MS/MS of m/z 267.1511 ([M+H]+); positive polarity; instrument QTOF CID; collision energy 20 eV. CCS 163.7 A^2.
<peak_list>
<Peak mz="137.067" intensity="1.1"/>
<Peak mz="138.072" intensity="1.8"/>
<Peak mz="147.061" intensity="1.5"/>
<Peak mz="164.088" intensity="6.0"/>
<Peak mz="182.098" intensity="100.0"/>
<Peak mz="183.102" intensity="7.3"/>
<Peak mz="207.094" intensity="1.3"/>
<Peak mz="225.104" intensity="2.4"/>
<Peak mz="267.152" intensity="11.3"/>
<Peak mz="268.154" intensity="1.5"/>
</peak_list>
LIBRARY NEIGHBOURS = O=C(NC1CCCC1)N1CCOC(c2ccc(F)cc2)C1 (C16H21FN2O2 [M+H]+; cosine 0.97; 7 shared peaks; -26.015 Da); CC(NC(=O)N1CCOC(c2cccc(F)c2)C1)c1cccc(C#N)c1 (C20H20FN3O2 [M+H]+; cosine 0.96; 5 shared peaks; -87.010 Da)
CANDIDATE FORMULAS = C15H23O2P (+1.0 ppm), C11H20F2N2O3 (-1.4 ppm), C14H19FN2O2 (+2.9 ppm), C7H16F2N8O (+8.7 ppm), C9H22N4O3S (+9.6 ppm); 13 CHNOPSFCl formulas within 10 ppm
FORMULA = C14H19FN2O2
FRAGMENTS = 182.098 C10H13FNO+; 164.088 C10H11FN+
SMILES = CC(C)NC(=O)N1CCOC(c2cccc(F)c2)C1
